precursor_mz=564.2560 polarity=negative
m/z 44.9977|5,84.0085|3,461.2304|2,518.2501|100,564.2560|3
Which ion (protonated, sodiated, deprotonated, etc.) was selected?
[M+HCOO]-
Formula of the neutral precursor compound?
C27H33N7O4
Major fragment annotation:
518.2501 C27H32N7O4-, 44.9977 CHO2-
Molecule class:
N-phenylureas
Give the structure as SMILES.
CNC(=O)Nc1ccc(-c2nc(N3CC4CCC(C3)O4)c3cnn(C4CCC5(CC4)OCCO5)c3n2)cc1
Which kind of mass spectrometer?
Orbitrap ID-X
Energy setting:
NCE 15%
